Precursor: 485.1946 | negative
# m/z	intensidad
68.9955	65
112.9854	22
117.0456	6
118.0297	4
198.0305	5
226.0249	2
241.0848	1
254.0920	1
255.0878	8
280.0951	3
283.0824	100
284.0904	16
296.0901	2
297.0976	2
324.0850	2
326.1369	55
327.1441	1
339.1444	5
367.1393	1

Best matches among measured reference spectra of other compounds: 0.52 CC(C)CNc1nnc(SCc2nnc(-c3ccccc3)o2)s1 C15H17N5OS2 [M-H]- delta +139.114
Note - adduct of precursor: [M-H]-
Possible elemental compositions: C20H31ClF4N4O3 (-0.4 ppm), C26H26N6O4 (+0.7 ppm), C19H36Cl2N4O6 (+1.4 ppm), C18H36ClN4O7P (+1.8 ppm), C28H33Cl2FN2 (+2.9 ppm); 141 CHNOPSFCl formulas within 5 ppm
Which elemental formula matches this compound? C26H26N6O4
Molecular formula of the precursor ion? C26H25N6O4-
Sum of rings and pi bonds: 17
MS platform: Orbitrap ID-X
Energy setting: 60% (normalized)
